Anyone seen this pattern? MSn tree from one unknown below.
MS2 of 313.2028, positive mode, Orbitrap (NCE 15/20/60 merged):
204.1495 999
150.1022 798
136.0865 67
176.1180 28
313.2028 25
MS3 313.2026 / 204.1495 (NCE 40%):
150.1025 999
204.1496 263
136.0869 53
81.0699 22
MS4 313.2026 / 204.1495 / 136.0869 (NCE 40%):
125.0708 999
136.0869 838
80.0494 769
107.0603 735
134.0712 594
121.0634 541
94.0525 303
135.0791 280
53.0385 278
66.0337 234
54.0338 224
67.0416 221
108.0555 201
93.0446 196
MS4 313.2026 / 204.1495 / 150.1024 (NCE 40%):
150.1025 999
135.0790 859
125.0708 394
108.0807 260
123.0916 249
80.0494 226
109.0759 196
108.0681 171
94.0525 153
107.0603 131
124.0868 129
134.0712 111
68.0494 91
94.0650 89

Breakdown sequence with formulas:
C18H25N4O+, minus C6H7NO gives C12H18N3+, minus C5H8 gives C7H10N3+
C18H25N4O+, minus C6H7NO gives C12H18N3+, minus C4H6 gives C8H12N3+
{"adduct": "[M+H]+", "formula": "C18H24N4O", "smiles": "CCc1cnc(N2CCCC(COc3ccnc(C)c3)C2)nc1"}
